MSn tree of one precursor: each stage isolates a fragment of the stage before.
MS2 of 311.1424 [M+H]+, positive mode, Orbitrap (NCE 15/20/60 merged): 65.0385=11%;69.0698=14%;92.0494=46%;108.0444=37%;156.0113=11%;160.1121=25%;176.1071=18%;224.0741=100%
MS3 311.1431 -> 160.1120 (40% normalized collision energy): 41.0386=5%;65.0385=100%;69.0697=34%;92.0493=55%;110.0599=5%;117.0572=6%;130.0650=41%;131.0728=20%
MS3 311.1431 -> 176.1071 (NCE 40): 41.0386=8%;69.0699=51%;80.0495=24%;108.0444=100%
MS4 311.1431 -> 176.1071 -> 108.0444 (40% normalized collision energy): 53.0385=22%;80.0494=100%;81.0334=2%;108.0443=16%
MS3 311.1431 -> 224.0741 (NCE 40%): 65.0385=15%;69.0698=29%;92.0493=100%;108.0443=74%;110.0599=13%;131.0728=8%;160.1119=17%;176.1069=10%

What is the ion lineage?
C15H23N2O3S+ -(C4H9NO3S)-> C11H14N+
C15H23N2O3S+ -(C4H9NO)-> C11H14NO2S+
1. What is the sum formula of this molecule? C15H22N2O3S
2. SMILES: O=S(=O)(c1ccc(NC2CCCC2)cc1)N1CCOCC1
